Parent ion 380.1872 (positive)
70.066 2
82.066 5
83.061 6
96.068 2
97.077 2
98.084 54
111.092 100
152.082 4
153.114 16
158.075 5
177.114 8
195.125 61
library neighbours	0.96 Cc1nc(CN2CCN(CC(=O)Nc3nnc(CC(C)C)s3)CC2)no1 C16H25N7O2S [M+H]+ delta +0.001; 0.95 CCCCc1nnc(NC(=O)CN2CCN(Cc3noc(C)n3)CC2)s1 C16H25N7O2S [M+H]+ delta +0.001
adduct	[M+H]+
neutral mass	379.1790
formula	C16H25N7O2S
fragments	195.125 C9H15N4O+, 177.114 C9H13N4+, 158.075 C6H12N3S+, 153.114 C7H13N4+, 111.092 C6H11N2+, 98.084 C5H10N2+, 83.061 C4H7N2+, 82.066 C5H8N+
groups	amide, tertiary amine, piperazine
smiles	Cc1nc(CN2CCN(CC(=O)Nc3nnc(C(C)(C)C)s3)CC2)no1
name	N-(5-tert-butyl-1,3,4-thiadiazol-2-yl)-2-{4-[(5-methyl-1,2,4-oxadiazol-3-yl)methyl]piperazin-1-yl}acetamide
instrument	Bruker timsTOF Pro 2
collision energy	40 eV
ccs	202.0
